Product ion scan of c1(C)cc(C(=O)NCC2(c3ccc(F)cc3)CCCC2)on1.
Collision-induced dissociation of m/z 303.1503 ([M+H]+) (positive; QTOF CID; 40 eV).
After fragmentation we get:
Big peaks, >30% at m/z 109.045.
Mid-size peaks, 5-30% at m/z 135.061 / 127.051 / 82.029.
Small peaks, <5% at m/z 110.024 / 81.070.
